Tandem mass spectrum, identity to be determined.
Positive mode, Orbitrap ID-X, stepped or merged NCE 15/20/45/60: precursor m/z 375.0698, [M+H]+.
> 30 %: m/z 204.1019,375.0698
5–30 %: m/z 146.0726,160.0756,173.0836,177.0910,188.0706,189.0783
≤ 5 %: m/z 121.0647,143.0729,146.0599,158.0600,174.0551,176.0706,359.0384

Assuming [M+H]+, subtracting the adduct gives 375.0698 - 1.0073 = 374.0625 Da for the neutral.
Allowing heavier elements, C18H19BrN2O2 fits at -1.2 ppm (RDBE 10).
Observed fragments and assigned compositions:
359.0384 C17H16BrN2O2+, loss of CH4
204.1019 C12H14NO2+, loss of C6H6BrN
189.0783 C11H11NO2+, loss of C7H9BrN
188.0706 C11H10NO2+, loss of C7H10BrN
177.0910 C11H13O2+, loss of C7H7BrN2
174.0551 C10H8NO2+, loss of C8H12BrN
173.0836 C11H11NO+, loss of C7H9BrNO
160.0756 C10H10NO+, loss of C8H10BrNO
146.0726 C10H10O+, loss of C8H10BrN2O
Rough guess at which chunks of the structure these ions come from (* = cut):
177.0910 *c1cc(OC)c(OC)cc1CC(*)C
Taken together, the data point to O(C)c1cc2c(cc1OC)CC(C)NN=C2c1ccc(Br)cc1 (C18H19BrN2O2).
